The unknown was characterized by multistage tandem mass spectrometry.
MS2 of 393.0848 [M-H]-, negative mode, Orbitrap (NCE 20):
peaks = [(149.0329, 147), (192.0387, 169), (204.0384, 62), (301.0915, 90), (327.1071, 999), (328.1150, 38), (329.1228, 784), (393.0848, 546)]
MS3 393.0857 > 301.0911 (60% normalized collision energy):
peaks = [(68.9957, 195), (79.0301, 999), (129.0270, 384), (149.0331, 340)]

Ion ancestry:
C14H16F3N4O4S- -(C2H4O2S)-> C12H12F3N4O2-
Q: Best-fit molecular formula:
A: C14H17F3N4O4S
Q: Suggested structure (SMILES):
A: CNC(=O)C1CCS(=O)(=O)C12CN(C(=O)c1n[nH]c(C(F)(F)F)c1C)C2
